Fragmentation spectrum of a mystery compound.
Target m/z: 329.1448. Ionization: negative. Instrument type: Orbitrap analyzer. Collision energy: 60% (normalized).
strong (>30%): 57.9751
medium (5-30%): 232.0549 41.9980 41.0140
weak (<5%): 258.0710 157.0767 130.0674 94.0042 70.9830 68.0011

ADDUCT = [M-H]-
FORMULA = C17H22N4OS
SMILES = Cc1ccccc1Cc1n[nH]c(SCCN2CCCC2)nc1=O
